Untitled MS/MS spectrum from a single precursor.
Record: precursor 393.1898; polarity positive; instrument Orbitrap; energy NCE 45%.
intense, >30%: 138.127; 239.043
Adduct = [M+H]+
Formula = C20H23F3N4O
Rdbe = 10
Name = N-[(1-cyclopropylpiperidin-4-yl)methyl]-1-phenyl-5-(trifluoromethyl)-1H-pyrazole-4-carboxamide
Smiles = O=C(NCC1CCN(C2CC2)CC1)c1cnn(-c2ccccc2)c1C(F)(F)F
